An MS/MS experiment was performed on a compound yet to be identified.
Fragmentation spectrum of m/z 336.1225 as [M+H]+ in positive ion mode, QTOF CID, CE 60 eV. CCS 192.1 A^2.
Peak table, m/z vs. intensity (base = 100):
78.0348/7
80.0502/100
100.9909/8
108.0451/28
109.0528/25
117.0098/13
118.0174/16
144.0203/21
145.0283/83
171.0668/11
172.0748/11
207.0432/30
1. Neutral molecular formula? C15H18ClN5O2
2. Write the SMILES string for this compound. Nc1ncnc(NCc2ccnc(OC3CCOCC3)c2)c1Cl
3. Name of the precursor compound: 5-chloro-N4-{[2-(oxan-4-yloxy)pyridin-4-yl]methyl}pyrimidine-4,6-diamine
